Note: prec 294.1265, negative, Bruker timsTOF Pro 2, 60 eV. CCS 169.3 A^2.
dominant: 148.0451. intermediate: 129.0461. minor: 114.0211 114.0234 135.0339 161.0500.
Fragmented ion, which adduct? [M-H]-
What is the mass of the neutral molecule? 295.1332
What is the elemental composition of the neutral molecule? C14H18FN3O3
IHD? 7
Groups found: ester; methoxy; tertiary amine; benzene ring; imidazole; aryl fluoride
Connectivity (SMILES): COCCN(CC(=O)OC)Cc1nc2c(F)cccc2[nH]1
